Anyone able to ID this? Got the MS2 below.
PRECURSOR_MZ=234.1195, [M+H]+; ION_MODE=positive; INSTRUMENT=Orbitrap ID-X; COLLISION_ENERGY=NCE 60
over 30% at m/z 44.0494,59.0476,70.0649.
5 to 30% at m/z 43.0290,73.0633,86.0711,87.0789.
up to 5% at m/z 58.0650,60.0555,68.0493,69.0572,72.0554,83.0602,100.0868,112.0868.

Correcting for [M+H]+, the parent compound comes out at 234.1195 - 1.0073 = 233.1122 Da.
C7H15N5O4 (-0.8 ppm, RDBE 3) is the single formula within the 5 ppm limit.
My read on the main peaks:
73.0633 C2H7N3+, loss of C5H9N2O4
70.0649 C4H8N+, loss of C3H8N4O4
59.0476 CH5N3+, loss of C6H11N2O4
44.0494 C2H6N+, loss of C5H10N4O4
43.0290 CH3N2+, loss of C6H13N3O4
Substructure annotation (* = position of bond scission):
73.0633 *CN=C(N)N*
70.0649 *CCCC(*)N
59.0476 *N=C(N)N*
Candidate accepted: COC(=O)C(N)CCCN=C(N)N[N+](=O)[O-], C7H15N5O4.
